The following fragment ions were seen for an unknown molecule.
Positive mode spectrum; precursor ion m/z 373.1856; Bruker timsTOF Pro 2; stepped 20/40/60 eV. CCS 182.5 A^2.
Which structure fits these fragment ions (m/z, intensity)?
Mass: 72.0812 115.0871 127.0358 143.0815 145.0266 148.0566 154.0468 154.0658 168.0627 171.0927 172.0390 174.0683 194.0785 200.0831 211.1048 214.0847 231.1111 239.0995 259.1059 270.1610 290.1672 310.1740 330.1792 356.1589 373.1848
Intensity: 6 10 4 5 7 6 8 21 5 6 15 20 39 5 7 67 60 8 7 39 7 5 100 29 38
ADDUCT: [M+H]+
FORMULA: C17H23F3N4O2
SMILES: CCCC(NC(N)=O)C(=O)NC1CCN(c2ccccc2C(F)(F)F)C1
